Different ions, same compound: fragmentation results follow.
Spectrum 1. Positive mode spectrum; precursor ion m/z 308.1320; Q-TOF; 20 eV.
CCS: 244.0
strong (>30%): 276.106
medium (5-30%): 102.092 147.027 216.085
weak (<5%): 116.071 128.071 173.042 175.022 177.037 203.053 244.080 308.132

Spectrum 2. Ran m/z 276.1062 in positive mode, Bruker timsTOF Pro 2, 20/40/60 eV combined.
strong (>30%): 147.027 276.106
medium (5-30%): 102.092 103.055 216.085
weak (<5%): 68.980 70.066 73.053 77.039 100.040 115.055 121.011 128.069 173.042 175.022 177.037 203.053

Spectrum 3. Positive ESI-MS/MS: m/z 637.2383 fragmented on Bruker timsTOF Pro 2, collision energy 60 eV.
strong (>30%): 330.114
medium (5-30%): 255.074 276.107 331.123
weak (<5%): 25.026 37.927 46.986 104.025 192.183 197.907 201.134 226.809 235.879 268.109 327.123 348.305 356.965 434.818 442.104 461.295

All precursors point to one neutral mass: 307.1247 from 308.1320 as [M+H]+; 307.1251 from 276.1062 as [M+H-CH3OH]+; 307.1245 from 637.2383 as [2M+Na]+.
Q: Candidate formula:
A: C16H21NO3S
Q: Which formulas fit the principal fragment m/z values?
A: from the [M+H]+ precursor, 276.106 C15H18NO2S+; 216.085 C13H14NS+; 147.027 C9H7S+; 102.092 C5H12NO+
Q: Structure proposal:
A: CCN(CC(OC)OC)C(=O)Cc1csc2ccccc12
